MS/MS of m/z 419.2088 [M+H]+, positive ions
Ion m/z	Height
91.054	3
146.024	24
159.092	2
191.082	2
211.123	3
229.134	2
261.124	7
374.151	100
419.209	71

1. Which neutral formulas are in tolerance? C17H32ClN6O2P (+0.6 ppm), C24H26N4O3 (+2.5 ppm), C16H30F4N4O2S (-2.5 ppm); 125 CHNOPSFCl formulas within 10 ppm
2. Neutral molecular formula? C24H26N4O3
3. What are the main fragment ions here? 374.151 C22H20N3O3+, 261.124 C14H17N2O3+, 211.123 C14H15N2+, 146.024 C8H4NO2+, 91.054 C7H7+
4. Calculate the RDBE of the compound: 14
5. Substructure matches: amide, benzene ring, pyrazole
6. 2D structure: O1CCC(C(=O)Nc2ccc(C(=O)N(C)C)cc2)C1c1cnn(Cc2ccccc2)c1
7. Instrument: Bruker timsTOF Pro 2
8. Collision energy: 20 eV
9. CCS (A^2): 196.2
